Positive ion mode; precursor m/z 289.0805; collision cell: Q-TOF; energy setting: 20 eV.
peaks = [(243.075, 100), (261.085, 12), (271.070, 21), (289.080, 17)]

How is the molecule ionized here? [M+H]+. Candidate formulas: C13H15F2O3P (+1.9 ppm), C7H17FN4O3S2 (+2.1 ppm), C12H11F3N2O3 (+3.6 ppm), C10H16N4O2S2 (+6.1 ppm), C6H12F3N6O2P (+7.2 ppm); 48 CHNOPSFCl formulas within 10 ppm. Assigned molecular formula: C12H11F3N2O3. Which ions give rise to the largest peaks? 271.070 C12H10F3N2O2+, 261.085 C11H12F3N2O2+, 243.075 C11H10F3N2O+. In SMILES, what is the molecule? C=CCN(CC(F)(F)F)C(=O)c1ccnc(C(=O)O)c1.
